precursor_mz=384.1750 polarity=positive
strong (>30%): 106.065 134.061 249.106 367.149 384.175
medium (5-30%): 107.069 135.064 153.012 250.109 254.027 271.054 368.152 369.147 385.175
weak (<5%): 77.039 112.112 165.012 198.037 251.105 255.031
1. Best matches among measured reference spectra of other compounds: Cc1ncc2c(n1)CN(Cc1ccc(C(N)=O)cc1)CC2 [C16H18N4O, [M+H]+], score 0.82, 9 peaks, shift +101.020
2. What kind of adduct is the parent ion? [M+H]+
3. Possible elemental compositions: C12H26ClN7O5 (-1.8 ppm), C21H25N3O2S (+2.5 ppm), C14H25F3N5O2P (-5.4 ppm), C17H21N9S (+9.6 ppm); 80 CHNOPSFCl formulas within 10 ppm
4. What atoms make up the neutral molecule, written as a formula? C21H25N3O2S
5. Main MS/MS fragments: 367.149 C21H23N2O2S+; 271.054 C14H11N2O2S+; 254.027 C14H8NO2S+; 249.106 C13H17N2OS+; 198.037 C12H8NS+; 153.012 C6H5N2OS+; 134.061 C8H8NO+; 106.065 C7H8N+
6. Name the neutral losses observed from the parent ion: H3N (ammonia) to 367.149
7. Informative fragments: 77.039 = phenyl
8. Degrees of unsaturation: 11
9. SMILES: NC(=O)c1ccc(CSc2ncccc2C(=O)N2CCCCCCC2)cc1
10. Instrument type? Bruker timsTOF Pro 2
11. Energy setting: 20/40/60 eV combined
12. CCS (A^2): 190.3
